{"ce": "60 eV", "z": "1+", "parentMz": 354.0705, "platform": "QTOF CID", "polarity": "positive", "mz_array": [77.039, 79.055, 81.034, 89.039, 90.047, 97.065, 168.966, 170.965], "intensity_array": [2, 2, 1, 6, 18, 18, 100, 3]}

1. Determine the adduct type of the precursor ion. [M+H]+
2. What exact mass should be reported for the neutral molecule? 353.0627
3. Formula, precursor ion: C16H21BrNO3+
4. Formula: C16H20BrNO3
5. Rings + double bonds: 7
6. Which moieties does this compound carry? carboxylic acid; amide; benzene ring; aryl bromide
7. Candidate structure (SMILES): CC1(C)CC1C(=O)N(CCC(=O)O)Cc1cccc(Br)c1
